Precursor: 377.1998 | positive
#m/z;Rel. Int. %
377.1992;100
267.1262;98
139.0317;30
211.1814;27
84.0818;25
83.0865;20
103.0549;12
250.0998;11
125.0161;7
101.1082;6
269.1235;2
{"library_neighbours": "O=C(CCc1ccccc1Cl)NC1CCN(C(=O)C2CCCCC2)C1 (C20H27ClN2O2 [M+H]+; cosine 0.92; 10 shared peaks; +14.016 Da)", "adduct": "[M+H]+", "candidate_formulas": "C16H26F2N4O4 (+0.8 ppm), C21H29ClN2O2 (+2.0 ppm), C16H29ClF4N2O (+5.5 ppm), C14H25F5N4O2 (+7.3 ppm), C16H27ClF2N6 (-7.6 ppm); 65 CHNOPSFCl formulas within 10 ppm", "formula": "C21H29ClN2O2", "name": "N-{1-[3-(2-chlorophenyl)propanoyl]piperidin-4-yl}cyclohexanecarboxamide", "smiles": "O=C(NC1CCN(C(=O)CCc2ccccc2Cl)CC1)C1CCCCC1", "instrument": "Bruker timsTOF Pro 2", "collision_energy": "20/40/60 eV combined", "ccs": "193.0"}
